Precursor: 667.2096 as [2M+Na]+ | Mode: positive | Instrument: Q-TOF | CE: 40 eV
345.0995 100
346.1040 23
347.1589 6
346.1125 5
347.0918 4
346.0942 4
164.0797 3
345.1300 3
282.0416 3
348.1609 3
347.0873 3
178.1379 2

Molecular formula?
C14H18N4O3S
Formula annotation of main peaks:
164.0797 C6H11N3NaO+
Rings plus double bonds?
8
Groups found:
amide; methoxy; thiophene; pyrazole
Annotation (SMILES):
COCCn1ccc(NC(=O)C(C)NC(=O)c2cccs2)n1
